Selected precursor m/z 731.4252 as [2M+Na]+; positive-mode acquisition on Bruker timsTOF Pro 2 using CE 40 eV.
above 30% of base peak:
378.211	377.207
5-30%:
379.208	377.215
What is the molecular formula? C19H26N6O. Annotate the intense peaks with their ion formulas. 377.207 C19H26N6NaO+. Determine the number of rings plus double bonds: 10.
